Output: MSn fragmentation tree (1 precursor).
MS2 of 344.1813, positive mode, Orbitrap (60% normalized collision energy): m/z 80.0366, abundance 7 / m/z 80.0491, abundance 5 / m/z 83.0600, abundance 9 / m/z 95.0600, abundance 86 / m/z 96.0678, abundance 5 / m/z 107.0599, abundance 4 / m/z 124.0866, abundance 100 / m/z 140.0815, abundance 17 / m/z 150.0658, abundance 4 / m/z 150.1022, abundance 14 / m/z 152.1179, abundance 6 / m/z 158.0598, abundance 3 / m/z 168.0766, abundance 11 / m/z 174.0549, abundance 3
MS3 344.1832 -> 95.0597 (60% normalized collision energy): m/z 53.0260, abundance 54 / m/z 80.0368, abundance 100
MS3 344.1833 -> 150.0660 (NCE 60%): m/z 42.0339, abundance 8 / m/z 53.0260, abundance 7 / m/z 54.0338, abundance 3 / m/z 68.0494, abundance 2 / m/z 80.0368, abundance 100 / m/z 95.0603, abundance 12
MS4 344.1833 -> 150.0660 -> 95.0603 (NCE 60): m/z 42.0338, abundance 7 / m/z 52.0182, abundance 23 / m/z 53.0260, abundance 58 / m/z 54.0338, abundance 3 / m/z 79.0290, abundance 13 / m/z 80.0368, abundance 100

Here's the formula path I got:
C16H22N7O2+ -(C11H15N5O2)-> C5H7N2+
C16H22N7O2+ -(C9H14N4O)-> C7H8N3O+ -(C2HNO)-> C5H7N2+
{"adduct": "[M+H]+", "formula": "C16H21N7O2", "smiles": "Cc1cc(N2CCC(NC(=O)c3cnc(N(C)C)cn3)C2=O)n(C)n1"}
